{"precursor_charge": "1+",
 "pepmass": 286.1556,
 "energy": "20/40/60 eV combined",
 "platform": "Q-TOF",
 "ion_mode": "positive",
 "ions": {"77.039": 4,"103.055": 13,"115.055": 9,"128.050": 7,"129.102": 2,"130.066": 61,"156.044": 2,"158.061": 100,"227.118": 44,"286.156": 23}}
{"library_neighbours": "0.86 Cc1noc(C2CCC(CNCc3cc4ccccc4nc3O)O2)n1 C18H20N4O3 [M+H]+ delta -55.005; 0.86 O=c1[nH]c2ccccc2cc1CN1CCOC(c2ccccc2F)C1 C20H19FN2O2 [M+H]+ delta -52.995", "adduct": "[M+H]+", "formula": "C16H19N3O2", "name": "N-methyl-1-[(2-oxo-1,2-dihydroquinolin-3-yl)methyl]pyrrolidine-2-carboxamide", "smiles": "CNC(=O)C1CCCN1Cc1cc2ccccc2[nH]c1=O"}
